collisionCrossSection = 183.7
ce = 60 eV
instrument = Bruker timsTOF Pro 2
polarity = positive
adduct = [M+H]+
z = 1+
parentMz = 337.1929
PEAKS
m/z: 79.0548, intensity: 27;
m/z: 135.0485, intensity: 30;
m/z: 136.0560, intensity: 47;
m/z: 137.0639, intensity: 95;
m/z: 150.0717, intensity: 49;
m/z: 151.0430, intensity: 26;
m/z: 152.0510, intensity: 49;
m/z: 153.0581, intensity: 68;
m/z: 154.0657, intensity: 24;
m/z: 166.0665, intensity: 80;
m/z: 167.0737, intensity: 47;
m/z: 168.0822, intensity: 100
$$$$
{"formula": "C18H25FN2O3", "rdbe": "7", "smiles": "COc1cc(N2CCN(C(=O)C3CCCOC3C)CC2)ccc1F"}
